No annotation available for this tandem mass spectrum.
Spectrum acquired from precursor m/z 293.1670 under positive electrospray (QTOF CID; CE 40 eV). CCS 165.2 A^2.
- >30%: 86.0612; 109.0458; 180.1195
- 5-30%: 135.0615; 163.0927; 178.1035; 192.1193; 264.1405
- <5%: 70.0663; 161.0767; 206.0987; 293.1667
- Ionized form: [M+H]+
- Molecular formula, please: C16H21FN2O2
- Deduced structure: O=C(C1CNCCO1)N1CCCC1Cc1cccc(F)c1
